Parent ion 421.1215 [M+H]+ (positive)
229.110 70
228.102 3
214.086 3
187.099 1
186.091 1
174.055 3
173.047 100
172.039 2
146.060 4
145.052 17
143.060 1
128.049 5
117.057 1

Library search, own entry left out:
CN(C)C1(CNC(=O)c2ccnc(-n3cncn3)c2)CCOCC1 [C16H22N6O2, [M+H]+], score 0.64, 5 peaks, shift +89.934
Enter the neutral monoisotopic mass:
420.1144
Possible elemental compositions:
C23H20N2O4S (-0.4 ppm), C12H17FN8O8 (-2.7 ppm), C12H22F6N2O5S (-2.7 ppm), C13H22Cl2N10S (+3.7 ppm), C27H12N6 (+4.5 ppm); 122 CHNOPSFCl formulas within 5 ppm
Molecular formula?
C23H20N2O4S
MS2 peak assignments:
229.110 C14H15NO2+; 173.047 C10H7NO2+; 145.052 C9H7NO+
Which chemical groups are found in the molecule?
ketone, aniline nitrogen, sulfonamide, benzene ring, pyridine, furan
Name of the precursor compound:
N-(7,7-dimethyl-9-oxo-6,7,8,9-tetrahydrodibenzo[b,d]furan-2-yl)-8-quinolinesulfonamide
SMILES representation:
CC1(C)CC(=O)c2c(oc3ccc(NS(=O)(=O)c4cccc5cccnc45)cc23)C1
Instrument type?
Orbitrap ID-X
CE:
NCE 60%
